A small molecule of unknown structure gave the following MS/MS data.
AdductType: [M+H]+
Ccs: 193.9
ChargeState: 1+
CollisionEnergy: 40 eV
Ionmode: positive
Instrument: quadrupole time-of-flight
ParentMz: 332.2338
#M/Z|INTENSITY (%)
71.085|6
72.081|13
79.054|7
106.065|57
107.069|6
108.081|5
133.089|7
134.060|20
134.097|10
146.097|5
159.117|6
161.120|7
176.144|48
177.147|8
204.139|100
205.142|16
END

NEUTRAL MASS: 331.2260
FORMULA: C19H29N3O2
SMILES: Cc1c(NC(C)C(C)C)cccc1C(=O)NCC(=O)N1CCCC1
